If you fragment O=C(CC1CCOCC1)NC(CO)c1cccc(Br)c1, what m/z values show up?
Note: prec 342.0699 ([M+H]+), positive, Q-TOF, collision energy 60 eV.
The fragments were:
productMz <- c(65.038, 79.055, 83.050, 91.054, 92.062, 102.047, 118.066, 119.049, 119.074, 120.057)
relInt <- c(3, 7, 100, 70, 8, 6, 10, 7, 4, 61)
assignment <- c("C5H5+", "C6H7+", "C5H7O+", "C7H7+", "C7H8+", "C8H6+", "C8H8N+", "C8H7O+", "C8H9N+", "C8H8O+")
Collision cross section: 173.1
